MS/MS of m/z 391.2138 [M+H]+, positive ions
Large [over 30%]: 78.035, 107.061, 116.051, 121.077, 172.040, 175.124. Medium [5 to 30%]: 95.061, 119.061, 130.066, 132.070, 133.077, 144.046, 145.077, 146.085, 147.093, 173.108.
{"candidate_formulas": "C11H29F2N8O3P (-0.8 ppm), C23H26N4O2 (+2.4 ppm), C18H27ClN8 (+4.6 ppm), C10H31ClN10O2S (+6.3 ppm), C15H33F3N4S2 (-8.6 ppm); 75 CHNOPSFCl formulas within 10 ppm", "formula": "C23H26N4O2", "smiles": "c1ccccc1-c1nc(C(=O)N(CC)CC2CCN(c3ccccn3)CC2)co1", "name": "N-ethyl-2-phenyl-N-{[1-(pyridin-2-yl)piperidin-4-yl]methyl}-1,3-oxazole-4-carboxamide", "instrument": "Bruker timsTOF Pro 2", "collision_energy": "60 eV", "ccs": "197.9"}
